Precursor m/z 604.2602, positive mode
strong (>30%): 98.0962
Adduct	[M+H]+
Formula	C32H35ClFN7O2
Smiles	C=C(F)C(=O)N1CCN(c2nc(OCC3CCCN3C)nc3c2CCN(c2cccc4cccc(Cl)c24)C3)CC1CC#N
Instrument	Orbitrap ID-X
Collision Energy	NCE 15
